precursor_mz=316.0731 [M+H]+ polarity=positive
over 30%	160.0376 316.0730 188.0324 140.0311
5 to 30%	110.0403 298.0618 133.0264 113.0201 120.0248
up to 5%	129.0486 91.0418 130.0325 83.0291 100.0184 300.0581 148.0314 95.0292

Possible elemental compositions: C13H12F3N3OS (+1.6 ppm), C11H9N9OS (+2.4 ppm), C18H9F4N (-4.1 ppm), C7H14F5N3O3S (-5.6 ppm); 64 CHNOPSFCl formulas within 10 ppm. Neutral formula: C13H12F3N3OS. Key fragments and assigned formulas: 298.0618 C13H11F3N3S+, 188.0324 C8H5F3NO+, 160.0376 C7H5F3N+, 140.0311 C7H4F2N+, 120.0248 C7H3FN+. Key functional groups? amide, pyridine, thiazole, trifluoromethyl. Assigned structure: Cc1nc(C(F)(F)F)ccc1C(=O)Nc1nc(C)c(C)s1. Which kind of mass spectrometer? Bruker timsTOF Pro 2. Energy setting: 20/40/60 eV combined. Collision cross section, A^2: 172.7.
